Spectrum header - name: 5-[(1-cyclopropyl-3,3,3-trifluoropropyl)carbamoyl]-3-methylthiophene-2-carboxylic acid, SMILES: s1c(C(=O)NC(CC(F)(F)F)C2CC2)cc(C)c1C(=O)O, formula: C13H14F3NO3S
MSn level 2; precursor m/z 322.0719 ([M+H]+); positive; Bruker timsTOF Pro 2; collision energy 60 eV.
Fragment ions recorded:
(73.046,0.36) (77.020,0.22)(C3H3F2+) (77.039,0.31) (97.011,0.56) (97.045,0.60) (99.027,0.20)(C5H7S+) (125.006,1.00)(C6H5OS+) (168.996,0.83)(C7H5O3S+)
